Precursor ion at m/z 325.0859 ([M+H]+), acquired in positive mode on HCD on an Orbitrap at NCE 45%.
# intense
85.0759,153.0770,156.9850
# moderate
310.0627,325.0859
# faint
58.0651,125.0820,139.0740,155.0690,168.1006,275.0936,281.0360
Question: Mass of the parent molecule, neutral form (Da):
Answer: 324.0789
Question: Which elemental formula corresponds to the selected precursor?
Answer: C14H15ClFN4O2+
Question: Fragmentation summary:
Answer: 310.0627 C13H12ClFN4O2+; 168.1006 C7H12N4O+; 156.9850 C7H3ClFO+; 153.0770 C6H9N4O+
Question: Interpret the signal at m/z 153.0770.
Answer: C6H9N4O+
Question: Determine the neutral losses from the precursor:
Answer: CH3 (a methyl radical) to 310.0627
Question: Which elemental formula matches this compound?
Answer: C14H14ClFN4O2
Question: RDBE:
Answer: 9
Question: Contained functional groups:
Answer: amide; methoxy; aniline nitrogen; benzene ring; pyrimidine; aryl fluoride; aryl chloride
Question: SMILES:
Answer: COc1ncc(NC(=O)c2ccc(F)cc2Cl)c(N(C)C)n1
